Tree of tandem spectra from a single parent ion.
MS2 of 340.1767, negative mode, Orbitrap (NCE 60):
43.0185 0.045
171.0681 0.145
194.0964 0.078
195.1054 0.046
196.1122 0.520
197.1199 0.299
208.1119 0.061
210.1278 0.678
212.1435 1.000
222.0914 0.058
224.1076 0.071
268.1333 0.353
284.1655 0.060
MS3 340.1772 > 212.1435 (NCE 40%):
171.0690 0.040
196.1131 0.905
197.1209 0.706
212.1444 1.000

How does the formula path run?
C18H22N5O2- -(C3H4N4O2)-> C15H18N-
adduct	[M-H]-
formula	C18H23N5O2
smiles	CCOC(=O)C1=C(C)Nc2nnnn2C1c1ccc(C(C)(C)C)cc1
